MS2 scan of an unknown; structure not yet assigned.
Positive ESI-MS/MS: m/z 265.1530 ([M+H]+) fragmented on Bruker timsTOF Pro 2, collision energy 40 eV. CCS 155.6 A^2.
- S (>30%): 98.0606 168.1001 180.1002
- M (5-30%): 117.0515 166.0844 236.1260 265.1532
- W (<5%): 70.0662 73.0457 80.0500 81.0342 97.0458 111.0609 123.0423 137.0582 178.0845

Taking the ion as [M+H]+, the neutral mass is 265.1530 - 1.0073 = 264.1457 Da.
10 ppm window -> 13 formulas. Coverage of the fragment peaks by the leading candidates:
C7H17FN8O2 -0.5 ppm, 40%
C12H19F3N2O +2.9 ppm, 92%
C10H16N8O +3.8 ppm, 90%
C9H20N4O5 +8.9 ppm, 71%
Explained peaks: C12H19F3N2O ties C10H16N8O. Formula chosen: C12H19F3N2O (+2.9 ppm, RDBE 3).
Proposed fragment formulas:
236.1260 C11H17F3NO+, loss of CH3N
180.1002 C8H13F3N+, loss of C4H7NO
168.1001 C7H13F3N+, loss of C5H7NO
166.0844 C7H11F3N+, loss of C5H9NO
137.0582 C6H8F3+, loss of C6H12N2O
117.0515 C6H7F2+, loss of C6H13FN2O
98.0606 C5H8NO+, loss of C7H12F3N
Formula C12H19F3N2O - structure O=C1CC(CN2CCCC(CC(F)(F)F)C2)CN1.
